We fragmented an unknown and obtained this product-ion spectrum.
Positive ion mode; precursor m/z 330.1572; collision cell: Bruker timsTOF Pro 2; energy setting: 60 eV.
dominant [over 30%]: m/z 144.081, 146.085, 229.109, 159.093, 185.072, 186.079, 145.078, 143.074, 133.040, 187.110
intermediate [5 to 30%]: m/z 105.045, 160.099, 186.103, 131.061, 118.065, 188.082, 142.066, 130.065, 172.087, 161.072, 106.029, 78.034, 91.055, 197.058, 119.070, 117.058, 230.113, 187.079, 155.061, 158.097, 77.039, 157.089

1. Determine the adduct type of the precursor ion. [M+H]+
2. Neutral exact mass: 329.1488
3. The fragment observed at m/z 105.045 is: C6H5N2+
4. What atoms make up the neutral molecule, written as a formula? C16H19N5O3
5. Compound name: 1-({[6-(3,5-dimethyl-1H-pyrazol-1-yl)pyridin-3-yl]methyl}carbamoyl)azetidine-3-carboxylic acid
6. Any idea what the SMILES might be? Cc1cc(C)n(-c2ccc(CNC(=O)N3CC(C(=O)O)C3)cn2)n1
